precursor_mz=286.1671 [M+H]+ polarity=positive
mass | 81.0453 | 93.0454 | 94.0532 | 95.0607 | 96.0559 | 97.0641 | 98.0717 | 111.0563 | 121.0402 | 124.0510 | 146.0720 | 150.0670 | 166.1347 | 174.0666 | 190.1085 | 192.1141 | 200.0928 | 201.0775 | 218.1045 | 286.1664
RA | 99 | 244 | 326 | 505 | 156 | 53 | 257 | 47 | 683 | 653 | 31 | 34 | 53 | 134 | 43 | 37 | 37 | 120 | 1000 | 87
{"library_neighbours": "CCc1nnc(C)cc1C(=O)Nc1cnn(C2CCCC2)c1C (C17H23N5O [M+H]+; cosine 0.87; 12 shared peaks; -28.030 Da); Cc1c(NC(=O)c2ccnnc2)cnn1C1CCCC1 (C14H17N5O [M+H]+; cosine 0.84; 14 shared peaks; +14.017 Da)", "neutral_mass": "285.1590", "formula": "C15H19N5O", "precursor_ion": "C15H20N5O+", "smiles": "Cc1nnccc1C(=O)Nc1cnn(C2CCCC2)c1C", "instrument": "Bruker timsTOF Pro 2", "collision_energy": "40 eV", "ccs": "171.8"}
